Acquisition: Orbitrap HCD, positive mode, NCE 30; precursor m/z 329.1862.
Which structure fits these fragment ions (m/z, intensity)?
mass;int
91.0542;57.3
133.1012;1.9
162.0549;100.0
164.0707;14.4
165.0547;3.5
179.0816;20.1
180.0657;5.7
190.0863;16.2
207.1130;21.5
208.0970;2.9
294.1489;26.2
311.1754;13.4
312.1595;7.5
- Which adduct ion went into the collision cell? [M+H]+
- Neutral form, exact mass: 328.1787
- Identify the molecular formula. C19H24N2O3
- Predicted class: Benzenoids > Benzene and substituted derivatives > Benzoic acids and derivatives
- Which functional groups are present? amide, phenol, alcohol, secondary amine, benzene ring
- Structure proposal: CC(CCc1ccccc1)NCC(O)c1ccc(O)c(C(N)=O)c1
- Which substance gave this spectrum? labetalol
